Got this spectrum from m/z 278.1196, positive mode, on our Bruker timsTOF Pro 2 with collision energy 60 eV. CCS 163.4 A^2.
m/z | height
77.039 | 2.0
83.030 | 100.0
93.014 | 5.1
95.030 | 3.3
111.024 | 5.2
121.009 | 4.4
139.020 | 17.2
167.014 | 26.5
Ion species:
[M+H]+
From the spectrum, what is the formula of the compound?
C15H16FNO3
Annotation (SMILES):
O=C(O)c1ccc(C(=O)NCC2(C3CC3)CC2)c(F)c1
Title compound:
4-[({[1,1'-bi(cyclopropane)]-1-yl}methyl)carbamoyl]-3-fluorobenzoic acid
